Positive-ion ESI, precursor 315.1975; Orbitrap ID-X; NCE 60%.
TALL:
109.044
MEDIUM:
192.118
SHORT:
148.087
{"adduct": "[M+H]+", "formula": "C18H23FN4", "fragments": "192.118 C12H15FN+; 148.087 C8H10N3+; 109.044 C7H6F+", "groups": "tertiary amine, benzene ring, piperidine, pyrimidine, aryl fluoride", "smiles": "c1(F)ccccc1CN1CCCC(N(C)c2ncc(C)cn2)C1"}
